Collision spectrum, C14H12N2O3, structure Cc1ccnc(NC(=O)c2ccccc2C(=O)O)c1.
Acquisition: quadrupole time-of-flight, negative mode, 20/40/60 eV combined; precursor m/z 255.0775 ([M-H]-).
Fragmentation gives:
strong (>30%): 211.0879
medium (5-30%): 133.0408 107.0615
